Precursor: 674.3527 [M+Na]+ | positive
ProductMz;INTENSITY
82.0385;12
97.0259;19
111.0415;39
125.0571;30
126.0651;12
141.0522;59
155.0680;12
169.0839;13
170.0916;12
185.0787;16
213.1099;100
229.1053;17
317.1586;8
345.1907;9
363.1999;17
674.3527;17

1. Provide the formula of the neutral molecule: C34H53NO11
2. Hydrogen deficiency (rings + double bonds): 9
3. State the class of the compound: Benzenoids / Phenanthrenes and derivatives
4. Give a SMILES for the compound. C(COCCOC1CCC2(O)C3Cc4ccc(O)c5c4C2(CCN3CC=C)C1O5)OCCOCCOCCOCCOCCOC
5. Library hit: Naloxegol
6. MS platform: Orbitrap ID-X, MSn scans merged into one pseudo-MS2
7. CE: NCE 20/40/60 merged
